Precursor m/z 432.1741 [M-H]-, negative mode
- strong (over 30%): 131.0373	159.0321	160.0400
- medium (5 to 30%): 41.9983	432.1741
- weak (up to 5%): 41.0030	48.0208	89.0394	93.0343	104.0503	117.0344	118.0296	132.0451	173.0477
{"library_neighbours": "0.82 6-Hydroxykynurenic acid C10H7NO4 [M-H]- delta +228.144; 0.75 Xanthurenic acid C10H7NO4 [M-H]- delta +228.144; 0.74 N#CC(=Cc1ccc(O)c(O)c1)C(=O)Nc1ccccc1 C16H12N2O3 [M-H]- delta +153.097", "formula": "C25H27N3O2S", "fragments": "160.0400 C9H6NO2-, 159.0321 C9H5NO2-, 131.0373 C8H5NO-", "groups": "tertiary amine; aniline nitrogen; benzene ring; pyridine; piperazine; thiophene", "smiles": "c1ccc2sccc2c1N1CCN(CCCCOc2ccc3ccc(=O)[nH]c3c2)CC1", "name": "Brexpiprazole", "instrument": "Orbitrap ID-X, MSn scans merged into one pseudo-MS2", "collision_energy": "NCE 20/40/45/60 merged"}
